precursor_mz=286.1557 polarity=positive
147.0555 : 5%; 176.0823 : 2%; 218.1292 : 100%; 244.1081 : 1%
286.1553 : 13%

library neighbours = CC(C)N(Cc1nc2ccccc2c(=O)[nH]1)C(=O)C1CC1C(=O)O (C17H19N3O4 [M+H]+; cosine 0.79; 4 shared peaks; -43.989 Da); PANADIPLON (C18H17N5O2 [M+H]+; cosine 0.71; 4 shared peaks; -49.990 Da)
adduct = [M+H]+
formula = C16H19N3O2
precursor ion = C16H20N3O2+
fragments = 218.1292 C12H16N3O+, 147.0555 C8H7N2O+
smiles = CC(C)N(Cc1nc2ccccc2c(=O)[nH]1)C(=O)C1CC1
instrument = Bruker timsTOF Pro 2
collision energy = 20 eV
ccs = 166.8
